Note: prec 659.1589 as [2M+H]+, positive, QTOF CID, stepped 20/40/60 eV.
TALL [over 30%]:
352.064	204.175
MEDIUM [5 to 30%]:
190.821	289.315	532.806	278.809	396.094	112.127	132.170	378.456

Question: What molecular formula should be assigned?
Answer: C14H19NO4S2
Question: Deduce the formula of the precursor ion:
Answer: C28H39N2O8S4+
Question: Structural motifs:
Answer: ester; methoxy; sulfonamide; piperidine; pyrrolidine; thiophene
Question: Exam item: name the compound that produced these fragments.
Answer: methyl 3-({6,6-dimethyl-3-azabicyclo[3.1.0]hexan-3-yl}sulfonyl)-4-methylthiophene-2-carboxylate
Question: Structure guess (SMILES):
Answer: COC(=O)c1scc(C)c1S(=O)(=O)N1CC2C(C1)C2(C)C
